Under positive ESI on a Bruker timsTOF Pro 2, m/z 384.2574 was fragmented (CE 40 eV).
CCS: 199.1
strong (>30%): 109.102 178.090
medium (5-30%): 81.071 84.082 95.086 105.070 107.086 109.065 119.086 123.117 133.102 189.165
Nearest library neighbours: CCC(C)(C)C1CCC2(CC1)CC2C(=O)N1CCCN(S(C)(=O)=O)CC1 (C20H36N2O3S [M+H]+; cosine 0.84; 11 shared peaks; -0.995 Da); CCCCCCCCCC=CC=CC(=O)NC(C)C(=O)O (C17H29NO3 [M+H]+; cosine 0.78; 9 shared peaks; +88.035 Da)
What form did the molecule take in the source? [M+H]+
Formulas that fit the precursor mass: C21H37NO3S (+1.8 ppm), C13H33N7O6 (+2.3 ppm), C20H40Cl2FN (-5.4 ppm), C13H34ClN9O2 (-5.9 ppm), C18H39ClFN3S (-9.4 ppm); 29 CHNOPSFCl formulas within 10 ppm
Molecular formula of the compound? C21H37NO3S
What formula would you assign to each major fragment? 178.090 C7H16NO2S+, 119.086 C9H11+, 109.102 C8H13+, 109.065 C7H9O+, 107.086 C8H11+, 95.086 C7H11+, 84.082 C5H10N+, 81.071 C6H9+
Indicative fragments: 84.082 = tetrahydropyridinium (piperidine type)
RDB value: 4
Assigned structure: CCC(C)(C)C1CCC2(CC1)CC2C(=O)N1CCC(S(=O)(=O)CC)CC1
